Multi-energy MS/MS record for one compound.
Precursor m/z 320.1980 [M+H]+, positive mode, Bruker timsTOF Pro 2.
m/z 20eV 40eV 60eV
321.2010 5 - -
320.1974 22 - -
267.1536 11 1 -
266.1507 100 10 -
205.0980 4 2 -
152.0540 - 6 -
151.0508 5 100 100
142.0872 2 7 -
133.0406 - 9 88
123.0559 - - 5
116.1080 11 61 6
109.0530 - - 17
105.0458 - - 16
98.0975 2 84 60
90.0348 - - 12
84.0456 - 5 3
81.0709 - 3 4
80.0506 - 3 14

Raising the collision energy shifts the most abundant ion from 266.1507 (C13H20N3O3+) to 151.0508 (C7H7N2O2+).
Q: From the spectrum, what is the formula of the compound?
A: C17H25N3O3
Q: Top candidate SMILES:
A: CC1CN(C(=O)NCc2ccnc(OCC3CC3)c2)CC(C)O1
